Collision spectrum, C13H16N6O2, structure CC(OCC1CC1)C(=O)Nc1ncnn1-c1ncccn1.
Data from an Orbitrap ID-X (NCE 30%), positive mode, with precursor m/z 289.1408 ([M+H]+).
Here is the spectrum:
55.0542 87 C4H7+
81.0698 10 C6H9+
97.0396 46
149.0822 9 C7H9N4+
163.0727 100 C6H7N6+
189.0884 26 C8H9N6+
217.1198 37 C10H13N6+
235.0940 13 C9H11N6O2+
